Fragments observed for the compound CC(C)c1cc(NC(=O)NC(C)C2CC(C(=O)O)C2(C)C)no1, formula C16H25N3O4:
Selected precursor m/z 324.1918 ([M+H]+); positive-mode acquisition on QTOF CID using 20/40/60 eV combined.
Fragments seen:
BIG PEAKS (over 30%): [170.093 [C7H12N3O2+] / 127.087 [C6H11N2O+] / 153.066 [C7H9N2O2+]]
MID-SIZE PEAKS (5 to 30%): [109.101 [C8H13+] / 324.192 [C16H26N3O4+] / 101.060 [C5H9O2+] / 154.123 [C9H16NO+] / 83.049 [C5H7O+]]
